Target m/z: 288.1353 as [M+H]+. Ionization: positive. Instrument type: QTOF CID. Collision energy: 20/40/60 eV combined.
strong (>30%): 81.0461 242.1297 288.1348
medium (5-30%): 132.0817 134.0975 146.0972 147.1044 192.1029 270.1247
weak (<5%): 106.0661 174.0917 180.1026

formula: C15H17N3O3
smiles: n1(CC(=O)Nc2ccc(C(C)(C)C(=O)O)cc2)cccn1
